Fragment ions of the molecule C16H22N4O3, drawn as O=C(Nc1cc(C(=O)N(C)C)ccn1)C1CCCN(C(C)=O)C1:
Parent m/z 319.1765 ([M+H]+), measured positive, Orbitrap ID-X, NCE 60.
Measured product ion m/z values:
[56.049,5]
[69.070,14]
[84.081,81]
[112.076,100]
[121.040,4]
[126.091,8]
[166.098,18]
